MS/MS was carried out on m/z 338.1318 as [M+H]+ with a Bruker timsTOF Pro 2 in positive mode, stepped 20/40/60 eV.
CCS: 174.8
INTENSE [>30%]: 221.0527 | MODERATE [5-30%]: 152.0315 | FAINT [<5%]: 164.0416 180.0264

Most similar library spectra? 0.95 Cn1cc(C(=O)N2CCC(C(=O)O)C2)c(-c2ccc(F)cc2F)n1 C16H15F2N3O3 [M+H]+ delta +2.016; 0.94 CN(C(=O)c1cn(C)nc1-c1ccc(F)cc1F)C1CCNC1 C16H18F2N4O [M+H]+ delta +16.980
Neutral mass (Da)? 337.1238
Which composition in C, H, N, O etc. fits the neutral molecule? C16H17F2N3O3
Label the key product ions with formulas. 221.0527 C11H7F2N2O+
Which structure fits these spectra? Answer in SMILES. COC(=O)CCCNC(=O)c1cn(C)nc1-c1ccc(F)cc1F
